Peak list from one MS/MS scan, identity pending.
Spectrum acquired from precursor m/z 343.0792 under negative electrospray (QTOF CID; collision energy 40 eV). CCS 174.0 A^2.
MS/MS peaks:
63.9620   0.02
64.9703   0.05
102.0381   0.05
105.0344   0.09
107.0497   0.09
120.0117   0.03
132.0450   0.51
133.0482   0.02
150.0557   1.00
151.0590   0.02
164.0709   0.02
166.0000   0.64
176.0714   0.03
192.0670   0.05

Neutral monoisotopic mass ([M-H]-): 343.0792 + 1.0073 = 344.0865 Da
A 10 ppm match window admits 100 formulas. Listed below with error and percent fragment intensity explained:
C14H20N2O4S2 +0.1 ppm, 99%
C12H14F2N6O2S -0.7 ppm, 100%
C13H18FN4O2PS -2.1 ppm, 100%
C9H15F3N6O3S -4.0 ppm, 100%
Parsimony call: C14H20N2O4S2 (+0.1 ppm, RDBE 6) beats C12H14F2N6O2S, which covers the fragments equally but needs more heteroatom kinds.
The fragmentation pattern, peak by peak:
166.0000 C4H8NO2S2-, loss of C10H11NO2
150.0557 C8H8NO2-, loss of C6H11NO2S2
132.0450 C8H6NO-, loss of C6H13NO3S2
107.0497 C7H7O-, loss of C7H12N2O3S2
105.0344 C7H5O-, loss of C7H14N2O3S2
Spectrum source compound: N(CCS(=O)(=O)N1CCSCC1)C(=O)c1ccc(C)cc1O, C14H20N2O4S2.
